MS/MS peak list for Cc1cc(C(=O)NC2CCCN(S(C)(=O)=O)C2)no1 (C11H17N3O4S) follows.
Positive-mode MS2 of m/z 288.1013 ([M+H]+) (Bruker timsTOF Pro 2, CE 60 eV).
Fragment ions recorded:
	Masse 84.0806 Int. 100 "C5H10N+"
	Masse 82.0652 Int. 19 "C5H8N+"
	Masse 110.0242 Int. 17 "C5H4NO2+"
	Masse 68.0494 Int. 8 "C4H6N+"
	Masse 83.0725 Int. 7 "C5H9N+"
	Masse 78.9846 Int. 4 "CH3O2S+"
	Masse 67.0536 Int. 3 "C5H7+"
	Masse 80.0494 Int. 2 "C5H6N+"
	Masse 109.0404 Int. 2 "C5H5N2O+"
